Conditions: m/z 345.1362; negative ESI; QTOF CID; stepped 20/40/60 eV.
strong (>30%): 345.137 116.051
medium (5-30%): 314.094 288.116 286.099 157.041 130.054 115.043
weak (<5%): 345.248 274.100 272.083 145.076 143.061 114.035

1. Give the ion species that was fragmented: [M-H]-
2. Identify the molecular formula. C20H18N4O2
3. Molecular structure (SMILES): CNC(=O)Cn1ccc2ccc(NC(=O)c3ccc4cc[nH]c4c3)cc21
